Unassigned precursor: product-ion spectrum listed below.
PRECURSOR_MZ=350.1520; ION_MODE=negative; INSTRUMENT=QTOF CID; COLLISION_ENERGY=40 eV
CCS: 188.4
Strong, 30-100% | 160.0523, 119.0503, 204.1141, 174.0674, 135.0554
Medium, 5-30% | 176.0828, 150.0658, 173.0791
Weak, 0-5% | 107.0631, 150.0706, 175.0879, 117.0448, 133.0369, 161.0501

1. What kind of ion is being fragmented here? [M-H]-
2. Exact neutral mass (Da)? 351.1583
3. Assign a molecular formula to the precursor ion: C20H20N3O3-
4. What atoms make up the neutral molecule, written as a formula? C20H21N3O3
5. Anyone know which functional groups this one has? amide; aniline nitrogen; benzene ring; pyrrolidine
6. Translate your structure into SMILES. NC(=O)c1ccc(N2CCCC2)c(NC(=O)C2Cc3ccccc3O2)c1
